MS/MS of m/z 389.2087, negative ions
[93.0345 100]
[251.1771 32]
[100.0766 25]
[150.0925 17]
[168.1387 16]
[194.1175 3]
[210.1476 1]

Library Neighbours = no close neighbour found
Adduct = [M-H]-
Neutral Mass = 390.2155
Candidate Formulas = C21H30N2O5 (+1.3 ppm), C23H32FO2P (+9.2 ppm), C14H30ClF3N6O (+9.7 ppm); 65 CHNOPSFCl formulas within 10 ppm
Formula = C21H30N2O5
Fragments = 251.1771 C14H23N2O2-, 168.1387 C10H18NO-, 150.0925 C9H12NO-, 100.0766 C5H10NO-, 93.0345 C6H5O-
Smiles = CC(C)(C)C(=O)N1CCC(C(=O)NC(C)(COc2ccccc2)C(=O)O)CC1
Instrument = Bruker timsTOF Pro 2
Collision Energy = 40 eV
Ccs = 201.8
